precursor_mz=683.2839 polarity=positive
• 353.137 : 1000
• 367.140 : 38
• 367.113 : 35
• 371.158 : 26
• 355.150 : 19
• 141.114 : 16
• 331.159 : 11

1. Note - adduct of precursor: [2M+Na]+
2. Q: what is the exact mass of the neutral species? 330.1481
3. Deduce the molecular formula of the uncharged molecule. C20H18N4O
4. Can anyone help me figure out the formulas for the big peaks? 353.137 C20H18N4NaO+
5. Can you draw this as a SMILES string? O=C(c1ccc(-n2cncn2)cc1)N1CC=C(c2ccccc2)CC1
6. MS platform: Bruker timsTOF Pro 2
7. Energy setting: 20 eV
8. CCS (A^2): 282.1
